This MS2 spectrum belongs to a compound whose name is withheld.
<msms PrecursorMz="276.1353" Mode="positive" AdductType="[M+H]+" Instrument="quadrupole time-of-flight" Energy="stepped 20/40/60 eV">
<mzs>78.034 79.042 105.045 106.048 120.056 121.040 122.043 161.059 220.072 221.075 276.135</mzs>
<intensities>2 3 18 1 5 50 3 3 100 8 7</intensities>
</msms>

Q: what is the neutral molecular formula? C14H17N3O3. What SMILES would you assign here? C(=O)(CCc1nc(-c2cccnc2)no1)OC(C)(C)C.
